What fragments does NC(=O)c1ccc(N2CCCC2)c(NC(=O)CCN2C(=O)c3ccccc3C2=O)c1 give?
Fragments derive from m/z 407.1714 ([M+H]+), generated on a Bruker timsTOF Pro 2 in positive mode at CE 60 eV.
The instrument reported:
70.0651,2 [C4H8N+];77.0389,3 [C6H5+];94.0659,3 [C6H8N+];105.0338,3 [C7H5O+];130.0298,3 [C8H4NO+];133.0291,10 [C8H5O2+];146.0973,2 [C10H12N+];160.0402,100 [C9H6NO2+];161.1081,5 [C10H13N2+];162.1155,2 [C10H14N2+];163.1236,8 [C10H15N2+];164.0820,2 [C8H10N3O+];189.1036,2 [C11H13N2O+];242.1293,3 [C14H16N3O+]
CCS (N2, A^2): 197.3
